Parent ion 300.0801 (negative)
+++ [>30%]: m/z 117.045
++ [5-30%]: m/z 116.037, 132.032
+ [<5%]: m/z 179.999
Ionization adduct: [M-H]-
So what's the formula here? C15H15N3O2S
What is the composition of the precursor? C15H14N3O2S-
Interpreted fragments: 117.045 C7H5N2-; 116.037 C7H4N2-
Propose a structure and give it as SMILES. CCc1cccc(NS(=O)(=O)c2c[nH]c3ncccc23)c1
MS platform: Orbitrap ID-X
Energy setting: 60% (normalized)
